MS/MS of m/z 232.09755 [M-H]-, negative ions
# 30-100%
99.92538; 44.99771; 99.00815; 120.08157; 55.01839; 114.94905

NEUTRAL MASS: 233.1052
CANDIDATE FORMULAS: C13H15NO3 (-1.6 ppm), C8H16ClN5O (+2.1 ppm), C7H16N5O2P (+2.9 ppm); 6 CHNOPSFCl formulas within 5 ppm
FORMULA: C13H15NO3
PRECURSOR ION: C13H14NO3-
FRAGMENTS: 120.08157 C8H10N-, 99.00815 C4H3O3-, 55.01839 C3H3O-, 44.99771 CHO2-
GROUPS: carboxylic acid; lactam; benzene ring
SMILES: C1C(C(=O)O)CC(=O)N1c1cccc(C)c1C
INSTRUMENT: Orbitrap ID-X
COLLISION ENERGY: NCE 60%
